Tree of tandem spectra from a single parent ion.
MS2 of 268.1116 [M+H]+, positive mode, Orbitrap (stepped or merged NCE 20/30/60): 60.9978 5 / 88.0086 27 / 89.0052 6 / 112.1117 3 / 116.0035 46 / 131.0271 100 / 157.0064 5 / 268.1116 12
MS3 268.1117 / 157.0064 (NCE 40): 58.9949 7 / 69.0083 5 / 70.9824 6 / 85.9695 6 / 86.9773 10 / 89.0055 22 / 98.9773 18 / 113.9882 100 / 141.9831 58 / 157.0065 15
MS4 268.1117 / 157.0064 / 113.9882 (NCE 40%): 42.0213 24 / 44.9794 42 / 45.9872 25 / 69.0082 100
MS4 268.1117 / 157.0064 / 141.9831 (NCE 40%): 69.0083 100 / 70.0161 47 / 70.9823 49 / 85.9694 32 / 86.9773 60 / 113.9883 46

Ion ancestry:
C12H18N3O2S+, minus C7H13N gives C5H5N2O2S+, minus C2H3O gives C3H2N2OS+
C12H18N3O2S+, minus C7H13N gives C5H5N2O2S+, minus CH3 gives C4H2N2O2S+
Question: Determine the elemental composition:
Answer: C12H17N3O2S
Question: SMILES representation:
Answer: COc1cnc(NC(=O)NCC2CC=CCC2)s1
Question: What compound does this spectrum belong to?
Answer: 1-[(cyclohex-3-en-1-yl)methyl]-3-(5-methoxy-1,3-thiazol-2-yl)urea
